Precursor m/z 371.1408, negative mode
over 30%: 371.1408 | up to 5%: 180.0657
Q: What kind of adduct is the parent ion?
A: [M-H]-
Q: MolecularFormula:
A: C20H21FN2O4
Q: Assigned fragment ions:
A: 180.0657 C9H10NO3-
Q: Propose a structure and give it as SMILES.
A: COc1cc(OC)cc(C(=O)NCC2CC(=O)N(c3ccc(F)cc3)C2)c1
Q: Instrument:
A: Orbitrap ID-X
Q: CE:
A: NCE 20%
